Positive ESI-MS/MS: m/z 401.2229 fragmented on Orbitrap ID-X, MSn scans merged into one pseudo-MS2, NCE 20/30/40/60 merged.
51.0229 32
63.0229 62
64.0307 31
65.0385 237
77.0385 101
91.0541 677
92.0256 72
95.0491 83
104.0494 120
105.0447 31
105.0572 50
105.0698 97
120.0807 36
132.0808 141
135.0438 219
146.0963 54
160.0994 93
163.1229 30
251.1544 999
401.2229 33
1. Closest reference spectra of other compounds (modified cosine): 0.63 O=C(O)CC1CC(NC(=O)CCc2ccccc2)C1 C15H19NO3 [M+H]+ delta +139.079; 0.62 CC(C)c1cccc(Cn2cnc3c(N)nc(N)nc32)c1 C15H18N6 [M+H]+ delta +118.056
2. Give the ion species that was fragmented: [M+H]+
3. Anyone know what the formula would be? C26H28N2O2
4. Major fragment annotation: 251.1544 C17H19N2+; 135.0438 C8H7O2+; 132.0808 C9H10N+; 91.0541 C7H7+; 65.0385 C5H5+
5. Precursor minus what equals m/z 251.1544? C9H10O2
6. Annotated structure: COc1ccc(C(=O)CC(c2ccccc2)N2CCN(c3ccccc3)CC2)cc1
